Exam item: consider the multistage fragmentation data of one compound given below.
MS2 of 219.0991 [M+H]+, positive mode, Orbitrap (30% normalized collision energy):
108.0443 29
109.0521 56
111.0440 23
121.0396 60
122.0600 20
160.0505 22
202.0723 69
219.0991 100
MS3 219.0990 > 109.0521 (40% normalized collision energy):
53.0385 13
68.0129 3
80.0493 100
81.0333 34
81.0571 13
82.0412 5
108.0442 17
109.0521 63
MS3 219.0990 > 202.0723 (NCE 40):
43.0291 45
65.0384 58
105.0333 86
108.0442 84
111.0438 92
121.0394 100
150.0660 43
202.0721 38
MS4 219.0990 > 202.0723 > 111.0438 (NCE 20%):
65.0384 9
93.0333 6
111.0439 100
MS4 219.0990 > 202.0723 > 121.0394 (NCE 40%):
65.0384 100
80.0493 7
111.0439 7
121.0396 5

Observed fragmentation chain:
C9H11N6O+ -(H3N)-> C9H8N5O+ -(C3H3N3)-> C6H5N2O+
Formula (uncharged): C9H10N6O. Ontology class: Benzenoids > Phenols > 1-hydroxy-2-unsubstituted benzenoids. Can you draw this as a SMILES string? Oc1ccc(N=Nc2c(N)n[nH]c2N)cc1.
